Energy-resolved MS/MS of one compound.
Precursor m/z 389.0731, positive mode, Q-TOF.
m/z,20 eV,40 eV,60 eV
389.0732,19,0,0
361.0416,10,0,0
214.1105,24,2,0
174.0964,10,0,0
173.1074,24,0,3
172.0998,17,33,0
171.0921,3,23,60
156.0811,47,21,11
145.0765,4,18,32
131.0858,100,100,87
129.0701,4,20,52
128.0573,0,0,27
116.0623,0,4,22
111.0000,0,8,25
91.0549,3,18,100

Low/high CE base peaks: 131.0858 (C10H11+) / 91.0549 (C7H7+).
1. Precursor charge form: [M+H]+
2. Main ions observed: 214.1105 C13H14N2O+, 173.1074 C11H13N2+, 172.0998 C11H12N2+, 171.0921 C11H11N2+, 145.0765 C9H9N2+, 131.0858 C10H11+, 129.0701 C10H9+, 116.0623 C9H8+
3. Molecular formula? C19H17ClN2O3S
4. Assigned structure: O=S(=O)(Cc1nc(C2CCCc3ccccc32)no1)c1ccc(Cl)cc1
